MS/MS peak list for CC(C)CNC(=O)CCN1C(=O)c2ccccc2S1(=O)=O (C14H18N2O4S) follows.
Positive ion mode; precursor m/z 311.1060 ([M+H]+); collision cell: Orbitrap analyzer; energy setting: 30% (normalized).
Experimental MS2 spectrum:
- S (over 30%): 55.0177 [C3H3O+] / 74.0962 [C4H12N+] / 238.0169 [C10H8NO4S+]
- M (5 to 30%): 57.0698 [C4H9+] / 128.1068 [C7H14NO+] / 196.0062 [C8H6NO3S+] / 311.1058 [C14H19N2O4S+]
- W (up to 5%): 184.0062 [C7H6NO3S+]
